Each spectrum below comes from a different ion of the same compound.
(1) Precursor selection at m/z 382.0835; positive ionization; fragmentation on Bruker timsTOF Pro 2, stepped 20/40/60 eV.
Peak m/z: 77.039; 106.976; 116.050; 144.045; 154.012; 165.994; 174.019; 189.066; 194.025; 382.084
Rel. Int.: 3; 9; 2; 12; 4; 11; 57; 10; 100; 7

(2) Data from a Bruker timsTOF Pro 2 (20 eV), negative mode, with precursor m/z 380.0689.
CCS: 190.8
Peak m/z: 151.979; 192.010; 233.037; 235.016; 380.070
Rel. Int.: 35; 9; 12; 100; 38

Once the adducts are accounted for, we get 381.0762 from 382.0835 as [M+H]+, 381.0762 from 380.0689 as [M-H]-.
{"formula": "C17H14F3N3O2S", "fragments": "from the [M-H]- precursor, 235.016 C8H6F3N2OS-; 192.010 C7H5F3NS-; 151.979 C4HF3NS-", "smiles": "CCC(NC(=O)c1cc(-c2ccccc2)no1)c1nc(C(F)(F)F)cs1"}
